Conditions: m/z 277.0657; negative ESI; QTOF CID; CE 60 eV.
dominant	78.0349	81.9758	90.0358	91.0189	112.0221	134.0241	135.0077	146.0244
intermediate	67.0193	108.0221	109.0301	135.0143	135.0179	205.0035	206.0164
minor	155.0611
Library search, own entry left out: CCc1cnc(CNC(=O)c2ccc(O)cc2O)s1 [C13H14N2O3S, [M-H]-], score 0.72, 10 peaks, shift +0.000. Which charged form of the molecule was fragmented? [M-H]-. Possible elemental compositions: C21H10O (-0.7 ppm), C13H14N2O3S (+1.7 ppm), C10H12F2N2O5 (+5.6 ppm), C9H14N2O8 (-7.3 ppm); 42 CHNOPSFCl formulas within 10 ppm. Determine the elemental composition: C13H14N2O3S. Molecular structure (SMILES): N(Cc1nc(C)c(C)s1)C(=O)c1ccc(O)cc1O.
